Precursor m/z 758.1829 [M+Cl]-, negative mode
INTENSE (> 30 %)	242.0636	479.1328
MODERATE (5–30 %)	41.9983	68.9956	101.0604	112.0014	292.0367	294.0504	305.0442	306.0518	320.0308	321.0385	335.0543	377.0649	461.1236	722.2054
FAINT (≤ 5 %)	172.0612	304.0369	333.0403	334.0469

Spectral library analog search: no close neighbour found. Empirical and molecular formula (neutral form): C34H36F3NO13. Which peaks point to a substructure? 41.9983 = cyanate. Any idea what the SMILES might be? CCCCC(=O)OCC(=O)C1(O)Cc2c(O)c3c(c(O)c2C(OC2CC(NC(=O)C(F)(F)F)C(O)C(C)O2)C1)C(=O)c1c(OC)cccc1C3=O. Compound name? Valrubicin. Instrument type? Orbitrap ID-X, MSn scans merged into one pseudo-MS2. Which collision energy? stepped or merged NCE 15/20/40/60.
